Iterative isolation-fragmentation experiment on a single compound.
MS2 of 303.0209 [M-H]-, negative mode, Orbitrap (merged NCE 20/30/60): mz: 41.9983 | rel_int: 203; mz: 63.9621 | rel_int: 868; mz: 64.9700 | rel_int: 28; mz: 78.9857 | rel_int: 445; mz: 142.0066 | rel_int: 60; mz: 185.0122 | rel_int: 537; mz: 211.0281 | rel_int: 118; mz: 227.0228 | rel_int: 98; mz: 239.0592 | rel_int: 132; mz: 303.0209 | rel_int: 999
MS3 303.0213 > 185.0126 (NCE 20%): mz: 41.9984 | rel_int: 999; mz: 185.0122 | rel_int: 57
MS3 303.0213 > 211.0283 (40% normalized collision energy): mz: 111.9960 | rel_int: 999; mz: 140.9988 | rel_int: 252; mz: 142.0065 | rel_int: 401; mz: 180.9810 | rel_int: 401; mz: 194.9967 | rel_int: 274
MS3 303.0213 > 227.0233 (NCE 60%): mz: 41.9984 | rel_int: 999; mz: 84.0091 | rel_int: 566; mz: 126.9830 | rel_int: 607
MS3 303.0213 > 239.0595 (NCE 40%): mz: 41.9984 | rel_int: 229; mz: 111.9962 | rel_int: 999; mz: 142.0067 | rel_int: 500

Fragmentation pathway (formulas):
C11H12ClN2O4S- -(C4H6O2S)-> C7H6ClN2O2-
C11H12ClN2O4S- -(C2H4O2S)-> C9H8ClN2O2-
C11H12ClN2O4S- -(O2S)-> C11H12ClN2O2-
formula: C11H13ClN2O4S
smiles: O=C(NC1CCS(=O)(=O)C1)c1cnc(OC)c(Cl)c1
